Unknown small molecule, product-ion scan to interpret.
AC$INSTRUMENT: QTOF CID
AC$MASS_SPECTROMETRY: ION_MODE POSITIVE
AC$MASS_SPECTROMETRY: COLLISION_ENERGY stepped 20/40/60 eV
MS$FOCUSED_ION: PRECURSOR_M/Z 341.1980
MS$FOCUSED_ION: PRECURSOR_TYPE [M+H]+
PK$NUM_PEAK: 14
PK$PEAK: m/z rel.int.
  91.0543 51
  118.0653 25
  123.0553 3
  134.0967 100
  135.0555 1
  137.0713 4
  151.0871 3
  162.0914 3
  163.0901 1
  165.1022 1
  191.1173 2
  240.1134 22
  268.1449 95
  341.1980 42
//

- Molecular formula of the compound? C19H24N4O2
- Structure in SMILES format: c1cccc(C(C(=O)N(C)C)N2CCc3ncnc(OCC)c3C2)c1
